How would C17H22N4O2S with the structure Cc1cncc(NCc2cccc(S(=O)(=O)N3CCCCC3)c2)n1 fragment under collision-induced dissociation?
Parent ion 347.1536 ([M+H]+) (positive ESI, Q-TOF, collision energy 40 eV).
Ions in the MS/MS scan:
79.0546(2)|84.0812(40)|91.0545(100)|107.0496(6)|122.0716(3)|130.0656(5)|155.0165(18)|156.0690(10)|157.0763(25)|173.1203(7)|189.1151(8)|190.1229(21)|198.1028(4)|199.1105(8)|238.0898(21)
CCS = 184.4
